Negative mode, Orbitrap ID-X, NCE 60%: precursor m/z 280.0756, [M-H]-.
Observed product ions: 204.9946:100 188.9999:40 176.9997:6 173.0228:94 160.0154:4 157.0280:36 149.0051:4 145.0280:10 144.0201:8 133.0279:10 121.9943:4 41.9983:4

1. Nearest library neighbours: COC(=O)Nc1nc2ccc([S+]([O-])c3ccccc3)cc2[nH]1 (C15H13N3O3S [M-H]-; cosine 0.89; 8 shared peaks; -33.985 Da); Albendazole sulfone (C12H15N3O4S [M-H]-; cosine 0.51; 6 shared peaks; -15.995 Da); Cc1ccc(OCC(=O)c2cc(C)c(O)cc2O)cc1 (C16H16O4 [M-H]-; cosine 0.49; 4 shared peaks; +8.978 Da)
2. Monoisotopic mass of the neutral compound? 281.0834
3. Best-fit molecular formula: C12H15N3O3S
4. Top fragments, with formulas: 204.9946 C8H3N3O2S-, 188.9999 C8H3N3OS-, 173.0228 C8H3N3O2-
5. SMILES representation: CCC[S+]([O-])c1ccc2nc(NC(=O)OC)[nH]c2c1
6. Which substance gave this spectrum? Ricobendazole
